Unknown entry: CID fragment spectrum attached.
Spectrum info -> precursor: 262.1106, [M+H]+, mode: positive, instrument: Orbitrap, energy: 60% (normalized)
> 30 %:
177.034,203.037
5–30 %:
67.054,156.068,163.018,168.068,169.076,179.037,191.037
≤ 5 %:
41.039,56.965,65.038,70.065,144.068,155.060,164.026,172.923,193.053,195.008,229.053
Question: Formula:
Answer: C14H16ClN3
Question: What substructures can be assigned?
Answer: primary amine, benzene ring, pyridine, aryl chloride
Question: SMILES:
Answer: NC(CNc1ccnc2cc(Cl)ccc12)C1CC1
